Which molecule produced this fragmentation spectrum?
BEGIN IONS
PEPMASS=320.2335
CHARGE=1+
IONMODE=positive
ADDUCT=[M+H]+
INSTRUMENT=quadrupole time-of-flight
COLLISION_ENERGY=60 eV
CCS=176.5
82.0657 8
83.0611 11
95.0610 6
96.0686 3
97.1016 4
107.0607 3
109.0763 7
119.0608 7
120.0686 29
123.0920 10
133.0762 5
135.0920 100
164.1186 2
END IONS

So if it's [M+H]+, the molecule itself is 320.2335 - 1.0073 = 319.2262 Da.
Exam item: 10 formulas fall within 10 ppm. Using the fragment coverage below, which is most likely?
C18H29N3O2 +0.8 ppm, 94%
C11H29N9S -1.4 ppm, 19%
C11H26FN9O +5.6 ppm, 34%
C14H25N9 +9.2 ppm, 94%
C14H25N9 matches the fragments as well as C18H29N3O2; still, the formula is C18H29N3O2 (+0.8 ppm, RDBE 6).
Here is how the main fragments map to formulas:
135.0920 C8H11N2+, loss of C10H19NO2
133.0762 C8H9N2+, loss of C10H21NO2
123.0920 C7H11N2+, loss of C11H19NO2
120.0686 C7H8N2+, loss of C11H22NO2
119.0608 C7H7N2+, loss of C11H23NO2
109.0763 C6H9N2+, loss of C12H21NO2
95.0610 C5H7N2+, loss of C13H23NO2
83.0611 C4H7N2+, loss of C14H23NO2
82.0657 C5H8N+, loss of C13H22N2O2
Name: 2-cyclohexyl-1-[4-methoxy-4-(1-methyl-1H-imidazol-2-yl)piperidin-1-yl]ethan-1-one; Formula: C18H29N3O2; SMILES: COC1(c2nccn2C)CCN(C(=O)CC2CCCCC2)CC1
